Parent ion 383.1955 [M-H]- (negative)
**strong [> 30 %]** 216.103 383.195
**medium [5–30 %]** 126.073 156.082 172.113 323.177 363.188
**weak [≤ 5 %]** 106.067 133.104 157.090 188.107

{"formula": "C20H27F3N2O2", "rdbe": "7", "smiles": "CC(C)(C)c1ccc(C(=O)NCC(=O)N2CCC(C(F)(F)F)C2(C)C)cc1", "instrument": "Bruker timsTOF Pro 2", "collision_energy": "stepped 20/40/60 eV", "ccs": "199.3"}
